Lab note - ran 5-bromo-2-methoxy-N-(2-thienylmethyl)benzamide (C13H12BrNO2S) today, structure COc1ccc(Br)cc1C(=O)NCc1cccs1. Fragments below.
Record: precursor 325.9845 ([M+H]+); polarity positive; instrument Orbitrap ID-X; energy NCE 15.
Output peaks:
97.010=172 | 212.954=1000 | 241.981=244 | 325.984=68
